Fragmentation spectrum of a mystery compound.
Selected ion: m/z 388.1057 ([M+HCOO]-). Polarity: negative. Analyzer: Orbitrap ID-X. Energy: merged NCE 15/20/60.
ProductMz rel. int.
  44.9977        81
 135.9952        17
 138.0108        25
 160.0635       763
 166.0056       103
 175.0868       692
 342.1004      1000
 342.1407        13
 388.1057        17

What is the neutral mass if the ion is [M+HCOO]-? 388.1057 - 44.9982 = 343.1075 Da.
Accurate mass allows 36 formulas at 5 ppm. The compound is C18H18ClN3O2 (-3.7 ppm, 11 rings plus double bonds).
Product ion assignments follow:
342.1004 C18H17ClN3O2-, loss of formic acid from the adduct (CH2O2)
175.0868 C10H11N2O-, loss of C9H8ClNO3
We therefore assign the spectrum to C1(=O)CCc2cc(NC(=O)NCc3ccc(Cl)cc3)ccc2N1C, a compound of formula C18H18ClN3O2.
